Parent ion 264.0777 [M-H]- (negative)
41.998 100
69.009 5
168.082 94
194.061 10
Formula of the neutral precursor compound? C15H11N3O2
Label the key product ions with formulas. 194.061 C13H8NO-, 168.082 C12H10N-, 69.009 C2HN2O-, 41.998 CNO-
Deduced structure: N#CC(=NO)C(=O)Nc1ccc(-c2ccccc2)cc1
Title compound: DHODH-IN-11
Instrument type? Orbitrap ID-X
Energy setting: 30% (normalized)
